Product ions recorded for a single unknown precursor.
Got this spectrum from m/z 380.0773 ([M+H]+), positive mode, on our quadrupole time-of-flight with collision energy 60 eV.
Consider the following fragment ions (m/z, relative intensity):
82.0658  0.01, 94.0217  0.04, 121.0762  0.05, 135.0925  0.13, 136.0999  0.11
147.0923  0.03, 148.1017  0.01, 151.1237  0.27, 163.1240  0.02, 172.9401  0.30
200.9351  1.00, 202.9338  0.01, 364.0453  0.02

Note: [M+H]+ assumed; M = 380.0773 - 1.0073 = 379.0700 Da.
The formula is C17H19BrFN3O (+1.2 ppm, RDBE 9).
Major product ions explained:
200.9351 C7H3BrFO+, loss of C10H17N3
172.9401 C6H3BrF+, loss of C11H17N3O
136.0999 C8H12N2+, loss of C9H8BrFNO
121.0762 C7H9N2+, loss of C10H11BrFNO
94.0217 C6H3F+, loss of C11H17BrN3O
Cleavage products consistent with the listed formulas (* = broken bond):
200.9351 *C(=O)c1cc(Br)ccc1F
172.9401 *c1cc(Br)ccc1F
121.0762 *c1nc(C(C)C)n(C)c1*
94.0217 *c1ccc(F)c(*)c1
The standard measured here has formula C17H19BrFN3O and structure CC(C)c1nc2c(n1C)CCN(C(=O)c1cc(Br)ccc1F)C2.
